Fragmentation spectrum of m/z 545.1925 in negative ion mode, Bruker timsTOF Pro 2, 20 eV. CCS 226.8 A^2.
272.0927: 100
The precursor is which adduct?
[2M-H]-
Which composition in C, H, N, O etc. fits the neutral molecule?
C15H15NO4
Exercise: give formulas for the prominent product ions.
272.0927 C15H14NO4-
